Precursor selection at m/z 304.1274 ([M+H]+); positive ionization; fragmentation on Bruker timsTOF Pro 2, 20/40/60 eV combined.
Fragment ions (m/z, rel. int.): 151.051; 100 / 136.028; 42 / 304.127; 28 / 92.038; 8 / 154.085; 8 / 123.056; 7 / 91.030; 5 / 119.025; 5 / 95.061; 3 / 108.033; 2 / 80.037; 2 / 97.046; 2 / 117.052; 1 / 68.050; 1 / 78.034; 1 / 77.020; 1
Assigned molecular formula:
C13H16F3N3O2
Functional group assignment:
methoxy, urea, pyridine, piperidine, trifluoromethyl
SMILES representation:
COc1ncccc1NC(=O)N1CCCC(C(F)(F)F)C1
